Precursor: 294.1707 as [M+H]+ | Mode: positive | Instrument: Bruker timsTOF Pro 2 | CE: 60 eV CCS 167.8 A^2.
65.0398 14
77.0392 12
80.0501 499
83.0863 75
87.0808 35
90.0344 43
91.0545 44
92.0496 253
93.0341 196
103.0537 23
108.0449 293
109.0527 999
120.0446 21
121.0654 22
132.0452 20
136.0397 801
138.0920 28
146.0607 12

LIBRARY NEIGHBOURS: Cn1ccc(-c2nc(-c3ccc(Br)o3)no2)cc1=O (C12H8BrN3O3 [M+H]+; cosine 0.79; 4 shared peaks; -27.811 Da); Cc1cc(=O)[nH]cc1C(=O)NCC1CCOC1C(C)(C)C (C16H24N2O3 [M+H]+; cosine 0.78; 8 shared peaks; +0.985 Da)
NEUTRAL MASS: 293.1627
FORMULA: C16H23NO4
FRAGMENTS: 136.0397 C7H6NO2+, 109.0527 C6H7NO+, 80.0501 C5H6N+
SMILES: CCOc1ccccc1NC(=O)CC(C)(C(=O)O)C(C)C
